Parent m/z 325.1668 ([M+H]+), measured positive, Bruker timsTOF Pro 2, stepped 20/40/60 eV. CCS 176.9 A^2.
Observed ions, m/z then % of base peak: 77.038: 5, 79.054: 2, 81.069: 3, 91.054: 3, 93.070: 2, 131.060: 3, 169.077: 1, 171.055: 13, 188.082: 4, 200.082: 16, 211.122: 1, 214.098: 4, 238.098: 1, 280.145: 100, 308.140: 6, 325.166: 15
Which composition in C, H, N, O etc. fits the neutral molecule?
C18H20N4O2
Structure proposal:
NC(=O)C1C2CCCC2CN1c1nccc(Oc2ccccc2)n1
